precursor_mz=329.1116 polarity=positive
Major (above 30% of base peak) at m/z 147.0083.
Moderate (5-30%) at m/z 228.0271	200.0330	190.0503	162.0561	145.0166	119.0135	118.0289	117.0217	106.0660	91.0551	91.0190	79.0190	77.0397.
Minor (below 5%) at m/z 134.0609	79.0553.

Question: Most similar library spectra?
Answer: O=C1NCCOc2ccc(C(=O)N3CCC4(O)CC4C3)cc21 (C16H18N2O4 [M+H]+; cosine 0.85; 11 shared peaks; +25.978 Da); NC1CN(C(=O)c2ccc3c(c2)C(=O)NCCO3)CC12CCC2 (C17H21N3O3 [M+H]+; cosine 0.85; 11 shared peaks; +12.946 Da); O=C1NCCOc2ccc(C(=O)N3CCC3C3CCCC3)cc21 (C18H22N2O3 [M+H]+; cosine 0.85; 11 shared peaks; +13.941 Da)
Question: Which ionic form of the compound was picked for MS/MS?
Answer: [M+H]+
Question: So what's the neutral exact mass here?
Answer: 328.1035
Question: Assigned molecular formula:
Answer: C15H15F3N2O3
Question: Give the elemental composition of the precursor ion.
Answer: C15H16F3N2O3+
Question: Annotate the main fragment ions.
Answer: 228.0271 C10H5F3NO2+, 200.0330 C9H5F3NO+, 190.0503 C10H8NO3+, 147.0083 C8H3O3+, 118.0289 C7H4NO+
Question: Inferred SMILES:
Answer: O=C(c1ccc2c(c1)C(=O)NCCO2)N(CC=C)CC(F)(F)F
Question: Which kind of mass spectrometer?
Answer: Bruker timsTOF Pro 2
Question: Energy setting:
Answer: 60 eV
Question: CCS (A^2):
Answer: 170.3
